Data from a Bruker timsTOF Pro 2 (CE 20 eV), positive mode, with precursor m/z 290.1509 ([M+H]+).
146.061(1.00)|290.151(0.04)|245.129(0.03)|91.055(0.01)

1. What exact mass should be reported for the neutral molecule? 289.1426
2. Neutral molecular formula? C15H19N3O3
3. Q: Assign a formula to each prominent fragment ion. 146.061 C9H8NO+
4. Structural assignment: COc1ccc(CN2CCOC(C)C2C(N)=O)cc1C#N
